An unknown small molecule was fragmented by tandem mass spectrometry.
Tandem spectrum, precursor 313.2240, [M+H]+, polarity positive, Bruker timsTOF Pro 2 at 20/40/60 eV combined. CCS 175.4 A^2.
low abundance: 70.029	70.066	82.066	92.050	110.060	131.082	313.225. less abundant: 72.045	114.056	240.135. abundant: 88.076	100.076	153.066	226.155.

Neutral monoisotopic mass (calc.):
312.2161
Best-matching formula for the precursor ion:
C15H29N4O3+
Diagnostic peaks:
100.076 = methylene-morpholinium
Neutral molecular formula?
C15H28N4O3
Groups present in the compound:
urea; piperidine; morpholine
Structure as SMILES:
CCN(CC)C(=O)N1CCC(NC(=O)N2CCOCC2)CC1
